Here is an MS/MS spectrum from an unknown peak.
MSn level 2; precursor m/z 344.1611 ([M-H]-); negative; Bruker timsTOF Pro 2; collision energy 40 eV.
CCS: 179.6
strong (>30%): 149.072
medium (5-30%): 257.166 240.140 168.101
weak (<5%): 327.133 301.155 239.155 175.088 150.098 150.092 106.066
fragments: 327.133 C18H19N2O4-; 257.166 C16H21N2O-; 240.140 C16H18NO-; 168.101 C9H14NO2-; 150.092 C9H12NO-; 149.072 C8H9N2O-
neutral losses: H3N (ammonia) to 327.133
formula: C18H23N3O4
smiles: NC(=O)NCc1ccc(C(=O)N2C(C(=O)O)CC3CCCCC32)cc1
